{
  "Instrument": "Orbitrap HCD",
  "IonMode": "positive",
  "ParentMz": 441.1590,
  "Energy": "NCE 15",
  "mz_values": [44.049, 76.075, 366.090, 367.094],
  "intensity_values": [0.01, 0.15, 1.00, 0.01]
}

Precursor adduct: [M+H]+. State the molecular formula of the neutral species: C22H24N4O4S. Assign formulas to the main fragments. 366.090 C19H16N3O3S+, 76.075 C3H10NO+. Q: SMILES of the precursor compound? COCCNC(=O)c1c(NC(=O)c2cc(-c3ccccc3O)n[nH]2)sc2c1CCCC2.
